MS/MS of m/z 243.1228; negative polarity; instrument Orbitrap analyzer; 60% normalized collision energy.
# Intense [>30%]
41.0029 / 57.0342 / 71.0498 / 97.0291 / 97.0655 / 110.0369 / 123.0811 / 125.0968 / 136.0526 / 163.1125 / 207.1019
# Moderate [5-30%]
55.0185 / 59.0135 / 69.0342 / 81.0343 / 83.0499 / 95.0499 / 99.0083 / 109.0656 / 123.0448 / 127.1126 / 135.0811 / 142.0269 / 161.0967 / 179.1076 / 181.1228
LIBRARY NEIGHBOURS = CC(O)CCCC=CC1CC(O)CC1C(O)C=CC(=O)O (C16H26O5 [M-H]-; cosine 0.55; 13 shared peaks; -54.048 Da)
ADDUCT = [M-H]-
CANDIDATE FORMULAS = C13H21FOS (+1.5 ppm), C12H20O5 (-4.1 ppm), C8H16F4N4 (-4.2 ppm)
FORMULA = C12H20O5
DIAGNOSTIC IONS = 59.0135 = acetate or sugar cross-ring ion
RDBE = 3
SMILES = C(CCCCCCC(=O)O)C(=O)CCC(=O)O
NAME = 4-Oxododecanedioic acid
REPORTED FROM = Fusarium fujikuroi
